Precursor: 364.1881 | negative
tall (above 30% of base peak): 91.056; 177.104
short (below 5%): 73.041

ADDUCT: [M+HCOO]-
FORMULA: C17H25N3O3
SMILES: CC(NC(=O)NCC(=O)NCCc1ccccc1)C1CCCO1
NAME: 2-({[1-(oxolan-2-yl)ethyl]carbamoyl}amino)-N-(2-phenylethyl)acetamide
INSTRUMENT: Bruker timsTOF Pro 2
COLLISION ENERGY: 40 eV
CCS: 190.5
